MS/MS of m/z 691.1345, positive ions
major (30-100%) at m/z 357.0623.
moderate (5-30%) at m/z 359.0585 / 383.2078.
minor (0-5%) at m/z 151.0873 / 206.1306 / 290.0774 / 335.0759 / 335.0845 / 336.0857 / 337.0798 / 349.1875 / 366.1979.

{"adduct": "[2M+Na]+", "formula": "C16H15ClN2O4", "smiles": "CC1(C(=O)O)CCN(C(=O)c2ncoc2-c2ccccc2Cl)C1", "instrument": "Bruker timsTOF Pro 2", "collision_energy": "40 eV", "ccs": "247.7"}
